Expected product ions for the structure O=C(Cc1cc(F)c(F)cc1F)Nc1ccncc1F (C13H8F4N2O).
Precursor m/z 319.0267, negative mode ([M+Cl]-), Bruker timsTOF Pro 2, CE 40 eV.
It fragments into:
MINOR (<5%): m/z 125.0210 [C7H3F2-]; 111.0354 [C5H4FN2-]; 85.0079
INTERMEDIATE (5-30%): m/z 263.0418 [C13H6F3N2O-]; 195.0348; 167.0170
DOMINANT (>30%): m/z 243.0370 [C13H5F2N2O-]; 145.0271 [C7H4F3-]
